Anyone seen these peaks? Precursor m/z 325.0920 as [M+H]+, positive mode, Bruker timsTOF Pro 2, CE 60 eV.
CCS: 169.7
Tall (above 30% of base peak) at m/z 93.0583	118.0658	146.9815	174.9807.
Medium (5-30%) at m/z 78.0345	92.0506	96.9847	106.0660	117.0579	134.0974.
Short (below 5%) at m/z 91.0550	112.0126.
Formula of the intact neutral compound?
C16H15ClF2N2O
Any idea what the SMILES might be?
CC(C)C(NC(=O)c1cc(F)c(F)cc1Cl)c1ccccn1
